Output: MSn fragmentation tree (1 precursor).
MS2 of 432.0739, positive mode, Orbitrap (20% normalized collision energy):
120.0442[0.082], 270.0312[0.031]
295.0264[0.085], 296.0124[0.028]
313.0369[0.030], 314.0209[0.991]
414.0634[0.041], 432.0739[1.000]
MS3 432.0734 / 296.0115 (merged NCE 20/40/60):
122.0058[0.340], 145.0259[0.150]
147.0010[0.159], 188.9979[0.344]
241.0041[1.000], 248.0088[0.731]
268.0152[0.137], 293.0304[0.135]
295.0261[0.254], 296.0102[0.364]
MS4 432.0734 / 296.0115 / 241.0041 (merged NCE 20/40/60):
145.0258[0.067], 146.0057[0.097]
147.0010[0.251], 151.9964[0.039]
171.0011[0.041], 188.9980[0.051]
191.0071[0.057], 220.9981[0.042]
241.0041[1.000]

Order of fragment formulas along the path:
C19H13F3N5O2S+, minus C7H8N2O gives C12H5F3N3OS+, minus C2HNO gives C10H4F3N2S+
Determine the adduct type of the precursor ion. [M+H]+. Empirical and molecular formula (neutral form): C19H12F3N5O2S. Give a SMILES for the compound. O=C(NN=Cc1cccc(O)c1)c1cc2nc(-c3cccs3)cc(C(F)(F)F)n2n1.
